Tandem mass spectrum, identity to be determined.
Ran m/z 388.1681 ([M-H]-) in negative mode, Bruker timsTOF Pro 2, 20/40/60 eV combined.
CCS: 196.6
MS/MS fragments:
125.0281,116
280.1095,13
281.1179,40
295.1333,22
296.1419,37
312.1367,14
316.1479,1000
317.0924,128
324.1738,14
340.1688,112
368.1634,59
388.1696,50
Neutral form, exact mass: 389.1751. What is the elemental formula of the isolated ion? C20H23FN3O4-. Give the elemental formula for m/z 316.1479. C17H19FN3O2-. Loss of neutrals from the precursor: FH (hydrogen fluoride) to 368.1634. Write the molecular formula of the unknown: C20H24FN3O4. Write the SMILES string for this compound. CC(Oc1ccc(NC(=O)c2cn(C)nc2C2CCCCC2)cc1F)C(=O)O. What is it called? 2-[4-(3-cyclohexyl-1-methyl-1H-pyrazole-4-amido)-2-fluorophenoxy]propanoic acid.
